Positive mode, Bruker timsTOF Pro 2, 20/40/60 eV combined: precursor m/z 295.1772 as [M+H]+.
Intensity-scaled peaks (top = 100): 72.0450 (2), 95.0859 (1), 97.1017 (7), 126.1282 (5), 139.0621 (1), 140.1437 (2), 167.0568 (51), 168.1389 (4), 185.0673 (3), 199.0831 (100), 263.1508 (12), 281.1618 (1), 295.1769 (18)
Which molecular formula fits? C14H22N4O3. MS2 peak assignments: 263.1508 C13H19N4O2+, 199.0831 C7H11N4O3+, 185.0673 C6H9N4O3+, 168.1389 C10H18NO+, 167.0568 C6H7N4O2+, 126.1282 C8H16N+, 97.1017 C7H13+. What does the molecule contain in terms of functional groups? ester, amide, methoxy. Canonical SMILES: COC(=O)c1ncn(CC(=O)N(C)C2CCCCC2C)n1.
